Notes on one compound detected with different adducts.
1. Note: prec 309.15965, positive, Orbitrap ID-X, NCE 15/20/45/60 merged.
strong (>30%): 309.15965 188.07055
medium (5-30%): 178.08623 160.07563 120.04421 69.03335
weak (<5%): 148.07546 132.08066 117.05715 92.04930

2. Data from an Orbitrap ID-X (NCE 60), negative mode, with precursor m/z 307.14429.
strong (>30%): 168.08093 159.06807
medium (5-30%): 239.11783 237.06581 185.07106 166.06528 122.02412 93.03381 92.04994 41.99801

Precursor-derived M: 308.1524 from 309.15965 as [M+H]+; 308.1516 from 307.14429 as [M-H]-.
Q: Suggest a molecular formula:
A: C19H20N2O2
Q: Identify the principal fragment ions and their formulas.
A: from the [M-H]- precursor, 239.11783 C15H15N2O-; 185.07106 C11H9N2O-; 168.08093 C12H10N-; 166.06528 C12H8N-; 159.06807 C10H9NO-
Q: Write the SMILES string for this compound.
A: CCN(C(=O)c1cccc(NC(=O)C2CC2)c1)c1ccccc1
